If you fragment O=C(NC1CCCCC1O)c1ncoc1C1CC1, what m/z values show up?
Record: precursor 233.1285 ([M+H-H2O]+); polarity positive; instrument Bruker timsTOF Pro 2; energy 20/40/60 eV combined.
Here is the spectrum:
msms <- data.frame(Mz = c(79.054, 80.050, 81.071, 108.045, 136.040, 153.066, 233.130),
  height = c(0.05, 0.21, 0.04, 0.29, 1.00, 0.12, 0.36),
  annotation = c("C6H7+", "C5H6N+", "C6H9+", "C6H6NO+", "C7H6NO2+", "C7H9N2O2+", "C13H17N2O2+"))
